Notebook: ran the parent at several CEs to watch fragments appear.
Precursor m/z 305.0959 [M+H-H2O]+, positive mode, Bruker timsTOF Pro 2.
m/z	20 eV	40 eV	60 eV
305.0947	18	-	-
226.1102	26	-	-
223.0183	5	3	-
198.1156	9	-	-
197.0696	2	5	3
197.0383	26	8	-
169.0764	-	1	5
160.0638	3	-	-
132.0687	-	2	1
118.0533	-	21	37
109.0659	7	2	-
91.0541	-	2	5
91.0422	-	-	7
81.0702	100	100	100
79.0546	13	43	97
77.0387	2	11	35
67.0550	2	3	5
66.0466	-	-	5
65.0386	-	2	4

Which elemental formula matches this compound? C15H18N2O4S. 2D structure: CS(=O)(=O)c1ccc(-c2noc(CC3(O)CCCC3)n2)cc1.
